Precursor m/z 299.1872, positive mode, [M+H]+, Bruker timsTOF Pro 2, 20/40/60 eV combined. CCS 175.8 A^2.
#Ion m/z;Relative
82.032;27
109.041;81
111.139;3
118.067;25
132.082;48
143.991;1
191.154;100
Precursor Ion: C17H23N4O+
Fragments: 132.082 C9H10N+; 109.041 C5H5N2O+; 82.032 C4H4NO+
Formula: C17H22N4O
Rdbe: 9
Name: 1-(2,3-dimethylphenyl)-4-(5-methyl-1H-pyrazole-4-carbonyl)piperazine
Smiles: Cc1cccc(N2CCN(C(=O)c3cn[nH]c3C)CC2)c1C
